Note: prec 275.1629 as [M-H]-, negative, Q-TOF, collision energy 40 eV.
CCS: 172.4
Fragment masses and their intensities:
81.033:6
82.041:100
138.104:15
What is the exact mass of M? 276.1699
Molecular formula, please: C13H20N6O
Formula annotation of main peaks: 138.104 C7H12N3-, 82.041 C3H4N3-
Name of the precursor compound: 3-(1-ethyl-1H-pyrazol-4-yl)-1-[1-(2-methylpropyl)-1H-pyrazol-5-yl]urea
Candidate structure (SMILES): CCn1cc(NC(=O)Nc2ccnn2CC(C)C)cn1
